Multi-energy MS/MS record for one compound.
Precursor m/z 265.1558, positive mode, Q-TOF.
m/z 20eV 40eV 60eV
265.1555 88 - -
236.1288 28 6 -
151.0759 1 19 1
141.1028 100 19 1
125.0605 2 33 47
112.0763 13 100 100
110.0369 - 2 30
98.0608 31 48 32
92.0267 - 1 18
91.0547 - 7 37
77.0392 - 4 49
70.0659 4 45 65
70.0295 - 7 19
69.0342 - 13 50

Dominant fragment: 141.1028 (C7H13N2O+) at low energy, 112.0763 (C6H10NO+) at high energy.
Q: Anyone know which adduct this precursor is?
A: [M+H]+
Q: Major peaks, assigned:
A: 236.1288 C13H18NO3+, 151.0759 C9H11O2+, 141.1028 C7H13N2O+, 125.0605 C7H9O2+, 112.0763 C6H10NO+, 110.0369 C6H6O2+, 98.0608 C5H8NO+, 92.0267 C6H4O+
Q: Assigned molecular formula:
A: C14H20N2O3
Q: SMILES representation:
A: COc1cccc(OCCNC(=O)C2CCNC2)c1
